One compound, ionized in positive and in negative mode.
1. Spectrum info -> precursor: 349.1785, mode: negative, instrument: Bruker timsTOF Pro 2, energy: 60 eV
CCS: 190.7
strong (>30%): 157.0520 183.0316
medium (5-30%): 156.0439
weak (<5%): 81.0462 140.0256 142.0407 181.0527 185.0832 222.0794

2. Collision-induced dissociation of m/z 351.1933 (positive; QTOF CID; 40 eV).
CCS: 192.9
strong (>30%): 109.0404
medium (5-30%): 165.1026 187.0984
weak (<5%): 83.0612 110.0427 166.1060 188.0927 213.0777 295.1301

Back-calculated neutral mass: 350.1858 from 349.1785 as [M-H]-, 350.1860 from 351.1933 as [M+H]+.
Formula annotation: C19H22N6O. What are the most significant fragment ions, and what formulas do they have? from the [M+H]+ precursor, 187.0984 C10H11N4+; 165.1026 C9H13N2O+; 109.0404 C5H5N2O+. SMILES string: CCC(C)n1nc(C(=O)Nc2nc3cc(C#N)ccc3n2CC)cc1C.
